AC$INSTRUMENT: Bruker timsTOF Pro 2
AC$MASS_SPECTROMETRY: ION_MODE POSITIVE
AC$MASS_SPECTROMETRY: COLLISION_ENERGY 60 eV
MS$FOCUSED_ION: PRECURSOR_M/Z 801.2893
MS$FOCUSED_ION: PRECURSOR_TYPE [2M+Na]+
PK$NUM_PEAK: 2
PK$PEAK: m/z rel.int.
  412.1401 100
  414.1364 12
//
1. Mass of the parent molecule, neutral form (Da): 389.1506
2. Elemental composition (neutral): C20H24ClN3O3
